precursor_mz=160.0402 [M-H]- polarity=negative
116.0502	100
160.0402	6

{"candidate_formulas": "C9H7NO2 (-1.3 ppm), C4H8ClN5 (+4.1 ppm)", "formula": "C9H7NO2", "fragments": "116.0502 C8H6N-", "class": "Organoheterocyclic compounds > Indoles and derivatives > Indolecarboxylic acids and derivatives", "groups": "carboxylic acid; benzene ring; indole", "smiles": "c1cccc2cc(C(=O)O)[nH]c12", "name": "Indole-2-carboxylic acid", "instrument": "Orbitrap ID-X", "collision_energy": "NCE 20%"}
